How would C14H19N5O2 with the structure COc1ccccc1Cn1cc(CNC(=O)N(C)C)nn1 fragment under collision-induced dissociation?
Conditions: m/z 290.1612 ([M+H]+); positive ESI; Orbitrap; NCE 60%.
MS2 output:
pico 91.054 intens. 100 C7H7+ | pico 109.064 intens. 24 C7H9O+ | pico 121.064 intens. 22 C8H9O+ | pico 93.069 intens. 11 C7H9+ | pico 119.060 intens. 8 | pico 123.055 intens. 5 | pico 65.038 intens. 5 C5H5+ | pico 46.065 intens. 4 C2H8N+ | pico 107.049 intens. 4 C7H7O+ | pico 152.081 intens. 3 | pico 95.060 intens. 3 | pico 69.044 intens. 3 C3H5N2+ | pico 83.024 intens. 2 C3H3N2O+
